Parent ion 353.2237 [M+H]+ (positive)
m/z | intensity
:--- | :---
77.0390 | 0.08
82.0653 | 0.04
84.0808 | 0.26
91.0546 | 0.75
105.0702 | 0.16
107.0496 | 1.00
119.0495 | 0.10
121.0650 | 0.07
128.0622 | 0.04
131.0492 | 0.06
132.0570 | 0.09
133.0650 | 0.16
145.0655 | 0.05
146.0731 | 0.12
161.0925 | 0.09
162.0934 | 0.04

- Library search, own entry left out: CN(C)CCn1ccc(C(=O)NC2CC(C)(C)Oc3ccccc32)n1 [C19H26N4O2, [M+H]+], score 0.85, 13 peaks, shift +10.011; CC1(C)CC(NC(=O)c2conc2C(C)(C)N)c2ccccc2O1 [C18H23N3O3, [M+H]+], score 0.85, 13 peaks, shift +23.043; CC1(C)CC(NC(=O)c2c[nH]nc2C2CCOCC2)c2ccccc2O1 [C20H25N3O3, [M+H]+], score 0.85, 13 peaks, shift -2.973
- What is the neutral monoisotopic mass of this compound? 352.2151
- Neutral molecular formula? C22H28N2O2
- Parent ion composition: C22H29N2O2+
- Are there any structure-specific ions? 91.0546 = benzyl/tropylium; 84.0808 = tetrahydropyridinium (piperidine type); 77.0390 = phenyl
- Please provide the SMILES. CC(CCc1ccccc1)NC(=O)N1CCC(c2ccc(O)cc2)CC1
- Instrument: Bruker timsTOF Pro 2
- Energy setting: 60 eV
- Collision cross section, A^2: 192.0
